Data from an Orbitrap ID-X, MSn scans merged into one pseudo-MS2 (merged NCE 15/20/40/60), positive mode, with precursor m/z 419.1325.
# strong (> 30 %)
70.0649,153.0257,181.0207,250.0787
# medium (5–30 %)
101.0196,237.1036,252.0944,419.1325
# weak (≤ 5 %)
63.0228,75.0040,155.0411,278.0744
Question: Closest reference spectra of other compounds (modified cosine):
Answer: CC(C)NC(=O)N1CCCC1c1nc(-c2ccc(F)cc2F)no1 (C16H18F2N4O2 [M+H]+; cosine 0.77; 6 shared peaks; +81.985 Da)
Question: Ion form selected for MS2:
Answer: [M+H]+
Question: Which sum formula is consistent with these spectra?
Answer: C20H17F3N4O3
Question: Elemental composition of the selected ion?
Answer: C20H18F3N4O3+
Question: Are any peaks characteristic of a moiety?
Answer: 70.0649 = pyrrolinium (proline/pyrrolidine immonium)
Question: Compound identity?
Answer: 2-[3-(2,4-difluorophenyl)-1,2,4-oxadiazol-5-yl]-N-(3-fluoro-4-methoxyphenyl)pyrrolidine-1-carboxamide
Question: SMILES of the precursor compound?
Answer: c1c(F)ccc(-c2noc(C3CCCN3C(=O)Nc3ccc(OC)c(F)c3)n2)c1F
